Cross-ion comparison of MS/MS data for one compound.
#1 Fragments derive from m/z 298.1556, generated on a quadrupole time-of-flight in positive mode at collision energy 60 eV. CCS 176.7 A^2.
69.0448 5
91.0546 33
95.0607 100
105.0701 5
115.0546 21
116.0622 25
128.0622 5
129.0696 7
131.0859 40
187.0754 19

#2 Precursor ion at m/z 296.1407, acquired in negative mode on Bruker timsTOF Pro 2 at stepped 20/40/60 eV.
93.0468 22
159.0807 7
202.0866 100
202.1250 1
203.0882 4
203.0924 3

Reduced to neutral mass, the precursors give 297.1483 from 298.1556 as [M+H]+, 297.1480 from 296.1407 as [M-H]-.
- Assigned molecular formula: C17H19N3O2
- Main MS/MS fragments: from the [M-H]- precursor, 202.0866 C12H12NO2-; 159.0807 C11H11O-; 93.0468 C5H5N2-
- Report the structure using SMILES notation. Cc1ccc(C)c2c(C)c(C(=O)NC(C)c3ncc[nH]3)oc12
